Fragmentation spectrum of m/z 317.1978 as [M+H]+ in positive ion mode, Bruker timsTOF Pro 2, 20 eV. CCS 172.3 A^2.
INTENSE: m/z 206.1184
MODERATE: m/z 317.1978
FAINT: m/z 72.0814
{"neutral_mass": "316.1899", "formula": "C17H24N4O2", "precursor_ion": "C17H25N4O2+", "fragments": "206.1184 C12H16NO2+", "rdbe": "8", "smiles": "n1(CC)c(C)nnc1CN(CC)CC1COc2ccccc2O1"}
